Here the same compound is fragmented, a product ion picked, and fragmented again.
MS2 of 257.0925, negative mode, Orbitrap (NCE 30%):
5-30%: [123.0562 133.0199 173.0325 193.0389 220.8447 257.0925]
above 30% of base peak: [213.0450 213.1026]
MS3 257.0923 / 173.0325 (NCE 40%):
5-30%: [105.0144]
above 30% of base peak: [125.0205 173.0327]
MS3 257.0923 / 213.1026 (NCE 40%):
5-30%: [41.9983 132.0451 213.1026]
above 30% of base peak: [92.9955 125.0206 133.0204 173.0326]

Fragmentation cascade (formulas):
C14H13N2O3-, minus CO2 gives C13H13N2O-
adduct: [M-H]-
formula: C14H14N2O3
smiles: Cc1cc(NC(=O)c2cccn2C)ccc1C(=O)O
